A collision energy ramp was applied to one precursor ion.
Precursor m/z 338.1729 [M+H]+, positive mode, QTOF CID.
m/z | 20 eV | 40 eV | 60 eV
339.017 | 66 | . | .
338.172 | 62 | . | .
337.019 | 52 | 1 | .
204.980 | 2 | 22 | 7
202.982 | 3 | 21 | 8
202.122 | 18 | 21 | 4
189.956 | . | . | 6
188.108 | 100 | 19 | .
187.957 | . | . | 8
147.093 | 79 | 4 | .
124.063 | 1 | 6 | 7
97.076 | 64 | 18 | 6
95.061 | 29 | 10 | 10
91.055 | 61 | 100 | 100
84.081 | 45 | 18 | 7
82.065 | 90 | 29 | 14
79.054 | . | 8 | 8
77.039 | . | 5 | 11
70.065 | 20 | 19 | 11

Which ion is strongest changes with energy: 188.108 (C12H14NO+) at the low end, 91.055 (C7H7+) at the high end.
{"formula": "C17H19N7O", "smiles": "O=C(Cc1ccccc1)N1CCC(CNc2ccc3nnnn3n2)C1"}
